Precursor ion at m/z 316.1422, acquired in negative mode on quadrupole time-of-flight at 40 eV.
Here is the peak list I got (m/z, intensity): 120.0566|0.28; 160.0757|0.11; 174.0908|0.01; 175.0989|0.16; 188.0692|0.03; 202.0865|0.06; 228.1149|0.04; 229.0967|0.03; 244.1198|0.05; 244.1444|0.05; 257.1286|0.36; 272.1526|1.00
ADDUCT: [M-H]-
NEUTRAL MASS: 317.1488
PRECURSOR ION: C15H18N5O3-
FRAGMENTS: 272.1526 C14H18N5O-; 175.0989 C9H11N4-; 120.0566 C6H6N3-
NEUTRAL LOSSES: CO2 (carbon dioxide) to 272.1526
FORMULA: C15H19N5O3
RDBE: 9
GROUPS: carboxylic acid, amide, pyrrolidine, pyrazole
NAME: (2R)-1-{1',3',5'-trimethyl-1H,1'H-[3,4'-bipyrazole]-5-carbonyl}pyrrolidine-2-carboxylic acid
SMILES: Cc1nn(C)c(C)c1-c1cc(C(=O)N2CCCC2C(=O)O)[nH]n1
